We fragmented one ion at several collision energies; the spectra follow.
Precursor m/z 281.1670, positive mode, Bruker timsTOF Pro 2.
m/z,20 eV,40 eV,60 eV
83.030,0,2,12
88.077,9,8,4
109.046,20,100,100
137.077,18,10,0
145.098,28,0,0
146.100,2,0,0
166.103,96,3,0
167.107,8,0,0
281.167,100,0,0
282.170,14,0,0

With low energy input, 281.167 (C15H22FN2O2+) is the prominent product ion; with high energy input, 109.046 (C7H6F+) is.
- Adduct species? [M+H]+
- Which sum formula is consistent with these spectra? C15H21FN2O2
- Putative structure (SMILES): CC(Cc1ccccc1F)NCC(=O)N1CCOCC1
